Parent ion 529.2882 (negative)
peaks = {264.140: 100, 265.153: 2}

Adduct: [2M-H]-
Formula: C15H20FNO2
Precursor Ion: C30H39F2N2O4-
Instrument: Bruker timsTOF Pro 2
Collision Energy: 20 eV
Ccs: 231.4
